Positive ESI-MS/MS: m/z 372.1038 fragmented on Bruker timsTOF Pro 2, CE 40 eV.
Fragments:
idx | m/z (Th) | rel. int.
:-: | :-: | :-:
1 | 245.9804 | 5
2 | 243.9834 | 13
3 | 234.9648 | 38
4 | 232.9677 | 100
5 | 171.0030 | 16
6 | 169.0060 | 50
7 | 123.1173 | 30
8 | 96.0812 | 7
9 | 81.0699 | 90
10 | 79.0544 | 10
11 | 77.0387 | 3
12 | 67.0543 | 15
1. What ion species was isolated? [M+H]+
2. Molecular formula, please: C17H22ClNO4S
3. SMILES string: COC(=O)c1ccc(Cl)cc1S(=O)(=O)N1C(C)CC2CCCCC21
4. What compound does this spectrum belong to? methyl 4-chloro-2-[(2-methyl-octahydro-1H-indol-1-yl)sulfonyl]benzoate
